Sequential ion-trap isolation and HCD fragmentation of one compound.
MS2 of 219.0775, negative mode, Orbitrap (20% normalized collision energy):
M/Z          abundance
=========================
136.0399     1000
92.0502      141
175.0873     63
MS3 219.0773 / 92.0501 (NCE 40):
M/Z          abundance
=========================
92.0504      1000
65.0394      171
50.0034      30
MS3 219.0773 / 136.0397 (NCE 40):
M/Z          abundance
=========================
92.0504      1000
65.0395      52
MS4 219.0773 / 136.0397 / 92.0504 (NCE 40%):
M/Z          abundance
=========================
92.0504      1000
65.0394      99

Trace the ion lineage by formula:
C11H11N2O3-, minus C5H5NO3 gives C6H6N-
C11H11N2O3-, minus C4H5NO gives C7H6NO2-, minus CO2 gives C6H6N-
Q: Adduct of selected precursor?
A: [M-H]-
Q: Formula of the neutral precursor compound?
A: C11H12N2O3
Q: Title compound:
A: 3-[(cyclopropylcarbamoyl)amino]benzoic acid
Q: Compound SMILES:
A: O=C(Nc1cccc(C(=O)O)c1)NC1CC1
